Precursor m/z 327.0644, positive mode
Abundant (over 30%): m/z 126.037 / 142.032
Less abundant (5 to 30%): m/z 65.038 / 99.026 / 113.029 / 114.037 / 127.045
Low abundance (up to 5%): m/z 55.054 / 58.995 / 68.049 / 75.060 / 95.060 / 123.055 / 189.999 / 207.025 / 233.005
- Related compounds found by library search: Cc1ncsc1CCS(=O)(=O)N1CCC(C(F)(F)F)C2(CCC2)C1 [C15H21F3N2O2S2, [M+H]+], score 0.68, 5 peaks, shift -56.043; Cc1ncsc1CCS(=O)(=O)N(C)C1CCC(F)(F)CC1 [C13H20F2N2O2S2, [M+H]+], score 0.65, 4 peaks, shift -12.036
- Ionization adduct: [M+H]+
- exact_mass_neutral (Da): 326.0570
- Provide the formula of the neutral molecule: C11H16F2N2O3S2
- Can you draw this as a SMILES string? Cc1ncsc1CCS(=O)(=O)NC(=O)C(C)C(C)(F)F
- Instrument: Orbitrap ID-X
- Collision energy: NCE 60%
